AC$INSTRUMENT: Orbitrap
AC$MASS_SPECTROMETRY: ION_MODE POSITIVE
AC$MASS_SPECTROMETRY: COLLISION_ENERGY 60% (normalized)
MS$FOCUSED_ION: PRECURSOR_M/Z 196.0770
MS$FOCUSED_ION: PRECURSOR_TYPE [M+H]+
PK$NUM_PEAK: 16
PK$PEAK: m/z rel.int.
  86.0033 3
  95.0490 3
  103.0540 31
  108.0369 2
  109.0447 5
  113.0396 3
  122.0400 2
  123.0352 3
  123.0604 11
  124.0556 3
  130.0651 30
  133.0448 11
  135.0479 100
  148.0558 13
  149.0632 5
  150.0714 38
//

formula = C10H10FNO2
smiles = OC(=O)C1CNc2ccc(F)cc2C1
